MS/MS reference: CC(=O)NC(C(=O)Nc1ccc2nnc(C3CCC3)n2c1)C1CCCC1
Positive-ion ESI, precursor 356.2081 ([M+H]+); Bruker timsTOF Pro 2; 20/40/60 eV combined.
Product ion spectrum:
98.097 8 C6H12N+
108.056 9
161.083 9 C8H9N4+
187.062 9 C9H7N4O+
189.114 4 C10H13N4+
203.093 14 C10H11N4O+
215.094 5 C11H11N4O+
231.125 9 C12H15N4O+
241.146 5 C14H17N4+
269.176 3 C16H21N4+
328.178 13 C17H22N5O2+
356.210 100 C19H26N5O2+
